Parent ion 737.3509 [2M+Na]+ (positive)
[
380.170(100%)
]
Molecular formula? C18H23N5O3. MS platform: Bruker timsTOF Pro 2. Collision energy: 40 eV. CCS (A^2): 256.5.
